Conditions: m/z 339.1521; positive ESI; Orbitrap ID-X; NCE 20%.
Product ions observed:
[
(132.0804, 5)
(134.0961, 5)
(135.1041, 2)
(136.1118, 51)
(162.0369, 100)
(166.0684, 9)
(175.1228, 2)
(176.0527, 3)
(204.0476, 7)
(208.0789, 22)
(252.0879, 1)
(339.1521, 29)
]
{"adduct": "[M+H]+", "formula": "C20H22N2OS", "smiles": "Cc1cc(C)c(NC(=O)CSc2cn(C)c3ccccc23)c(C)c1", "name": "N-mesityl-2-((1-methyl-1H-indol-3-yl)thio)acetamide"}
